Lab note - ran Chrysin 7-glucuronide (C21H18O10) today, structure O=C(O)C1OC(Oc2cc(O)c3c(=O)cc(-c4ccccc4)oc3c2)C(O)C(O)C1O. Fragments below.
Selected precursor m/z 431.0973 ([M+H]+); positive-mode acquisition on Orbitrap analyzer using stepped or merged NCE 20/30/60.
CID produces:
<peaks>
255.0654 | 999
153.0184 | 51
</peaks>
